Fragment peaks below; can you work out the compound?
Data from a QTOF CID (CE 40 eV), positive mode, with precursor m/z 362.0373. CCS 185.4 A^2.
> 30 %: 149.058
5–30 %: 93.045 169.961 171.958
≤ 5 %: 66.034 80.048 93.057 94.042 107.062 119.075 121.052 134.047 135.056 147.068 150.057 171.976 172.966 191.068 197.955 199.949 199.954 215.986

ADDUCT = [M+H]+
FORMULA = C13H12BrN7O
SMILES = c1cc(NC(=O)CCNc2ccc3nnnn3n2)ccc1Br
